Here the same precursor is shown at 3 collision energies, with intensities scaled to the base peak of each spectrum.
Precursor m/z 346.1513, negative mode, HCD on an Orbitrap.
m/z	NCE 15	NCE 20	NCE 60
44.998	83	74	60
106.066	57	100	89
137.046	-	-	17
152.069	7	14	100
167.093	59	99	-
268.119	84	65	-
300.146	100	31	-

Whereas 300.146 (C15H18N5O2-) is the most intense fragment under gentle conditions, 152.069 (C6H8N4O-) prevails under harsh ones.
{"adduct": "[M+HCOO]-", "fragments": "300.146 C15H18N5O2-; 268.119 C14H14N5O-; 167.093 C7H11N4O-; 152.069 C6H8N4O-; 137.046 C5H5N4O-; 106.066 C7H8N-", "formula": "C15H19N5O2", "smiles": "COc1ncc(NC(=O)Nc2cccc(C)c2)c(N(C)C)n1"}
